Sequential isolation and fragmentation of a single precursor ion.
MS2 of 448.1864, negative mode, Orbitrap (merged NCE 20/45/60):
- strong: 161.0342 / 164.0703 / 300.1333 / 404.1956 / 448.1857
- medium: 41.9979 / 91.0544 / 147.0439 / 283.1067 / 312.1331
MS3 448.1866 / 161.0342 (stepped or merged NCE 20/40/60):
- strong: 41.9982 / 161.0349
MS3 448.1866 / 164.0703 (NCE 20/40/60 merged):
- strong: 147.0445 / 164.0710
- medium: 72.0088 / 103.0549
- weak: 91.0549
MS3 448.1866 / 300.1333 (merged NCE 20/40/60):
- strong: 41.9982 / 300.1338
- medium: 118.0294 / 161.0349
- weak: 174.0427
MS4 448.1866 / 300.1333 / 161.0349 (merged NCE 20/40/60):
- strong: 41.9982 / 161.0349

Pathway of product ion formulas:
C25H26N3O5-, minus C9H8O2 gives C16H18N3O3-, minus C8H13NO gives C8H5N2O2-
ADDUCT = [M-H]-
FORMULA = C25H27N3O5
SMILES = O=C(NC(Cc1ccccc1)C(=O)O)C1CCC(Cn2c(=O)[nH]c3ccccc3c2=O)CC1
